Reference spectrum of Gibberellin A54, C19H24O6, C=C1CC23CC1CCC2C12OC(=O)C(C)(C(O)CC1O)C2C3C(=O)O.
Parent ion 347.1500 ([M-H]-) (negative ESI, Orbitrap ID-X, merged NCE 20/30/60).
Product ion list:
347.1479 (100) = C19H23O6-
329.1375 (94) = C19H21O5-
241.1589 (85) = C17H21O-
223.1485 (40) = C17H19-
211.1122 (33) = C15H15O-
255.1015 (22) = C16H15O3-
303.1221 (22) = C17H19O5-
73.0292 (18) = C3H5O2-
185.1331 (18) = C14H17-
185.0967 (15) = C13H13O-
173.0968 (13) = C12H13O-
267.1374 (11) = C18H19O2-
